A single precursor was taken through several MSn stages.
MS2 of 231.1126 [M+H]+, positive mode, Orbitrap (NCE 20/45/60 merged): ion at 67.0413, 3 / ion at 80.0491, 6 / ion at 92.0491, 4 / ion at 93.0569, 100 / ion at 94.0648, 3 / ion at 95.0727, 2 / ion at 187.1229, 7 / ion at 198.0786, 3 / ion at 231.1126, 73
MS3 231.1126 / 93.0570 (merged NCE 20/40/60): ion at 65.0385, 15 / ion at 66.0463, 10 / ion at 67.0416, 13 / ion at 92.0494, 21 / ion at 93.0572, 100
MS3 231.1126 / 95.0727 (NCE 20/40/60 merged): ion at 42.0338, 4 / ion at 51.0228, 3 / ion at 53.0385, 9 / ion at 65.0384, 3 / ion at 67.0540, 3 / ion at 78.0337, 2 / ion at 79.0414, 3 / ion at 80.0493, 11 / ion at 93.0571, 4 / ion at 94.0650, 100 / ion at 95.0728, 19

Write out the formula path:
C13H15N2O2+, minus C7H8NO2 gives C6H7N+
C13H15N2O2+, minus C7H6NO2 gives C6H9N+
Formula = C13H14N2O2
Smiles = C(c1ccncc1)n1c(C)cc(C(=O)O)c1C
